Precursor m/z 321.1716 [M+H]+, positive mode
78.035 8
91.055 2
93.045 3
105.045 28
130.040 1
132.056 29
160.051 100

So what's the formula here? C19H20N4O. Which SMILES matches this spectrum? C(C1CCc2ccccc21)N(C)C(=O)c1cnn2ccc(C)nc12. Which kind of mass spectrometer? Bruker timsTOF Pro 2. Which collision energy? 60 eV. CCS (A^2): 169.8.
